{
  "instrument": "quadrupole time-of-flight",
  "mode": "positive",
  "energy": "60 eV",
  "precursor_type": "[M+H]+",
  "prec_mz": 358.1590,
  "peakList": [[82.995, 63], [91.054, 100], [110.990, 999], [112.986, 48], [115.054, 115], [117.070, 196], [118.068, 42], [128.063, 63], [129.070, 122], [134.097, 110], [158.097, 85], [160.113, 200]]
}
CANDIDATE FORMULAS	C10H25FN7O2PS (+1.4 ppm), C19H23N3O2S (+1.8 ppm), C14H21F2N7S (-8.4 ppm); 68 CHNOPSFCl formulas within 10 ppm
FORMULA	C19H23N3O2S
FRAGMENTS	160.113 C11H14N+, 129.070 C10H9+, 117.070 C9H9+, 115.054 C9H7+, 110.990 C5H3OS+
SMILES	CN1CCC(NC(=O)CCNC(=O)c2ccsc2)C1c1ccccc1
